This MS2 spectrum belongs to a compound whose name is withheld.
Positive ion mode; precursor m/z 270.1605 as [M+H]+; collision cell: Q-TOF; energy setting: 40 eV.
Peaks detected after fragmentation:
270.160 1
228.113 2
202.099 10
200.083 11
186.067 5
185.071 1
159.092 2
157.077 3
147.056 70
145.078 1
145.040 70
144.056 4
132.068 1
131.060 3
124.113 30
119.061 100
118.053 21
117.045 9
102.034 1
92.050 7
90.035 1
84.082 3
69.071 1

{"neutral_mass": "269.1528", "formula": "C16H19N3O", "rdbe": "9", "groups": "amide; pyridine", "smiles": "C=CCN(C(=O)c1c[nH]c2ncccc12)C1CCCC1"}
